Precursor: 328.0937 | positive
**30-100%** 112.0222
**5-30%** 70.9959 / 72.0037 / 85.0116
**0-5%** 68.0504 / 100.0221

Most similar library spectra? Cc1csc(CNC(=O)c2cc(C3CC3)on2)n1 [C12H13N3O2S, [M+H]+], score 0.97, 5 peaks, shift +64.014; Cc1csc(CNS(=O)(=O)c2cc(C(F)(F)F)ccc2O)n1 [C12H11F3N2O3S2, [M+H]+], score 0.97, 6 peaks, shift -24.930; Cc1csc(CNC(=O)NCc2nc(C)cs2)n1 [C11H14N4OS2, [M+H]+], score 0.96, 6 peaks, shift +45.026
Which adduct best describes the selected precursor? [M+H]+
Exact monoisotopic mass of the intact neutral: 327.0853
Which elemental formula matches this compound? C14H15F2N3O2S
Double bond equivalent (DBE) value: 8
Top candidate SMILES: Cc1csc(CNC(=O)NCCOc2ccc(F)c(F)c2)n1
Which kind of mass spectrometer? Bruker timsTOF Pro 2
Energy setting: 60 eV
